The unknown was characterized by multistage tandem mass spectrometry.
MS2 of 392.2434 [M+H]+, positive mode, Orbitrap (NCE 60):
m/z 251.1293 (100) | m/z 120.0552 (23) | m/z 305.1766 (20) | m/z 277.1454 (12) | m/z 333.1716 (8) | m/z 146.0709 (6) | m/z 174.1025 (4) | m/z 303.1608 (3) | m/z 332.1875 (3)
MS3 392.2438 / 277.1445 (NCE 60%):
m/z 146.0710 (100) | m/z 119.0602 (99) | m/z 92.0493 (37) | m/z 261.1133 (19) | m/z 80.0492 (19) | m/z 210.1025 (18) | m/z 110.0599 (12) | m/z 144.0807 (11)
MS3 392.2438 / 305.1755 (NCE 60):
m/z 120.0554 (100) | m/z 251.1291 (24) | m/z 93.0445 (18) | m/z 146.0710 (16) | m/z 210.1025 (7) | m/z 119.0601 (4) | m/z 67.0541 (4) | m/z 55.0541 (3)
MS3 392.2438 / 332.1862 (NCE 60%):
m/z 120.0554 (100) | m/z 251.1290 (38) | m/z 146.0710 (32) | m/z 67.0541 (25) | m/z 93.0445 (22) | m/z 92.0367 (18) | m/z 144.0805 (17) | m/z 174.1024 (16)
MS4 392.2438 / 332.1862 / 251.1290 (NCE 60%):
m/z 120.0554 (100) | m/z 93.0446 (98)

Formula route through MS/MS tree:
C23H30N5O+, minus C6H13NO gives C17H17N4+
C23H30N5O+, minus C4H9NO gives C19H21N4+
C23H30N5O+, minus C3H8O gives C20H22N5+, minus C5H7N gives C15H15N4+
Top-ranked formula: C23H29N5O. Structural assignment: C1CN(c2nccn3nc(-c4ccc(C)cc4C)cc23)CCC1C(=O)NC(C)C. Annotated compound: 1-[2-(2,4-DIMETHYLPHENYL)PYRAZOLO[1,5-A]PYRAZIN-4-YL]-N-(PROPAN-2-YL)PIPERIDINE-4-CARBOXAMIDE.
